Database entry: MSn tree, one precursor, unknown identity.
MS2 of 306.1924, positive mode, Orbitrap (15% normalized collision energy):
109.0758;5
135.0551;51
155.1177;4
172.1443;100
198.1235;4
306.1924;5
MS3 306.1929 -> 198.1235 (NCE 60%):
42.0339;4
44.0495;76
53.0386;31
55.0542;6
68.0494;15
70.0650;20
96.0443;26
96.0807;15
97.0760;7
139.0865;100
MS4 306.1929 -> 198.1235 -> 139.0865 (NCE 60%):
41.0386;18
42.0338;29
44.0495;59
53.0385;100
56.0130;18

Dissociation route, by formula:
C15H24N5O2+ -(C6H8N2)-> C9H16N3O2+ -(C2H5NO)-> C7H11N2O+
{"adduct": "[M+H]+", "formula": "C15H23N5O2", "smiles": "CNC(=O)CN1CCC(NC(=O)Nc2ccnc(C)c2)CC1"}
